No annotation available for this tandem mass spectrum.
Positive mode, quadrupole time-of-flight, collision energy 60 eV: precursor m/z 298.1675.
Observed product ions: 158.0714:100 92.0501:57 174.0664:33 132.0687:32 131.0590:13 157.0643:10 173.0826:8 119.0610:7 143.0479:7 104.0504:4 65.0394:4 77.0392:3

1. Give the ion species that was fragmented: [M+H]+
2. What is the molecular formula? C16H19N5O
3. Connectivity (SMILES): Cc1ccc2ncc(-c3noc(C4CCCC(N)C4)n3)n2c1
4. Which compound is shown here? rac-(1R,3S)-3-(3-{6-methylimidazo[1,2-a]pyridin-3-yl}-1,2,4-oxadiazol-5-yl)cyclohexan-1-amine
